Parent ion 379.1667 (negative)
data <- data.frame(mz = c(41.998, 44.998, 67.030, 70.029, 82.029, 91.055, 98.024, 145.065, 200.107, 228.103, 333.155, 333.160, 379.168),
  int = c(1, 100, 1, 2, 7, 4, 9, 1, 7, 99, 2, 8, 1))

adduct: [M+HCOO]-
formula: C21H22N2O2
precursor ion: C22H23N2O4-
groups: amide, lactam, benzene ring
smiles: O=C(NCC1CC1c1ccccc1)C1CC(=O)N(c2ccccc2)C1
instrument: Orbitrap ID-X
collision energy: merged NCE 15/20/60
